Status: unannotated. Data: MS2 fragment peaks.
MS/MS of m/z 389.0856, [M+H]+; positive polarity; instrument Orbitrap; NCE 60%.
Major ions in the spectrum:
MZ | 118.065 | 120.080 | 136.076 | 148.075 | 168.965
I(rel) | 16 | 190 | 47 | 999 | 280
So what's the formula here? C19H21BrN2O2
What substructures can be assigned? amide, benzene ring, pyridine, aryl bromide
Putative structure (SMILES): [nH]1c2c(cc(CNC(=O)C(C)(C)c3ccccc3Br)c1=O)CCC2
